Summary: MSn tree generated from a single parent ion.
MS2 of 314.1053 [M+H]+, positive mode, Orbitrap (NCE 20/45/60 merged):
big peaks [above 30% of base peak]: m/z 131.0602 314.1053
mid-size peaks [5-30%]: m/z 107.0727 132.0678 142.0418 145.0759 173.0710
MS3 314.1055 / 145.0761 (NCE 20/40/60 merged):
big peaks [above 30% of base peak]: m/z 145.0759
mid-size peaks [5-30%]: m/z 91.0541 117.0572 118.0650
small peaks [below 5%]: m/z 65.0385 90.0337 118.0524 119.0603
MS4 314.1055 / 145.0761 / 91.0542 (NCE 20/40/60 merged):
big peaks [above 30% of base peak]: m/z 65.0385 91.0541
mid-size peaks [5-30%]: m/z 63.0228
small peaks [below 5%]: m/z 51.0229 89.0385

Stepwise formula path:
C17H17ClN3O+, minus C8H8ClNO gives C9H9N2+, minus C2H2N2 gives C7H7+
Formula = C17H16ClN3O
Smiles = Cc1ccc(NC(=O)CCc2ccc3nc[nH]c3c2)cc1Cl
Name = 3-(1H-1,3-BENZODIAZOL-5-YL)-N-(3-CHLORO-4-METHYLPHENYL)PROPANAMIDE
